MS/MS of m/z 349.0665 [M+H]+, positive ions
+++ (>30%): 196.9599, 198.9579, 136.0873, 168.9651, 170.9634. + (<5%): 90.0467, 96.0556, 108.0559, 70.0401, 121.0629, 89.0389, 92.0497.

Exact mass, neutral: 348.0586. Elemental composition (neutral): C15H17BrN4O. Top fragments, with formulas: 196.9599 C8H6BrO+, 168.9651 C7H6Br+, 136.0873 C7H10N3+, 108.0559 C5H6N3+, 96.0556 C4H6N3+, 90.0467 C7H6+. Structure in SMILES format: Cc1c(Br)cccc1C(=O)NCCc1nncn1C1CC1. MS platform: Bruker timsTOF Pro 2. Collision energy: 40 eV. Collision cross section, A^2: 176.2.
